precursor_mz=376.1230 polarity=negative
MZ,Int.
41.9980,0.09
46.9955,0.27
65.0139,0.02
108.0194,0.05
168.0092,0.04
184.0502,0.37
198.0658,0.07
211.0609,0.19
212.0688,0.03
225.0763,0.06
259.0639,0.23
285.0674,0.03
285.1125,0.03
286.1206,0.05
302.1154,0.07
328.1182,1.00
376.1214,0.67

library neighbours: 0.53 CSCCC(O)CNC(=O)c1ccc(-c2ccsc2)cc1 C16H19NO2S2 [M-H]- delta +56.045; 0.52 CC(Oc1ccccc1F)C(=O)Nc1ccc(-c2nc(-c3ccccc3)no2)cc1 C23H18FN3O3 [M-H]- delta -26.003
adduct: [M-H]-
formula: C20H19N5OS
fragments: 328.1182 C19H14N5O-; 286.1206 C18H14N4-; 285.1125 C18H13N4-; 225.0763 C12H9N4O-; 46.9955 CH3S-
smiles: CSc1nn(Cc2ccccc2)c(N)c1-c1nc(-c2cccc(C)c2)no1
instrument: Orbitrap ID-X
collision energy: NCE 20%
